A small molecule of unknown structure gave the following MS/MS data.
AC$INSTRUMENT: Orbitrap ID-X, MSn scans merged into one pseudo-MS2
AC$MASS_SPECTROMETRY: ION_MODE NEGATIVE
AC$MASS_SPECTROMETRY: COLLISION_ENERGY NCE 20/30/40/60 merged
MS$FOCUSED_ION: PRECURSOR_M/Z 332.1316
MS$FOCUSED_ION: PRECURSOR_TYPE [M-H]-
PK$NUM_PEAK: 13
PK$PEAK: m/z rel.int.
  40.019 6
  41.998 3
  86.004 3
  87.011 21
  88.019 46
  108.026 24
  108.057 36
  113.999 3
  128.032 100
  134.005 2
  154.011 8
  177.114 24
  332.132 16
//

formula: C16H17F2N5O
smiles: Cc1ccc(N2CCN(C(=O)Nc3cc(F)cc(F)c3)CC2)nn1
name: N-(3,5-difluorophenyl)-4-(6-methylpyridazin-3-yl)piperazine-1-carboxamide
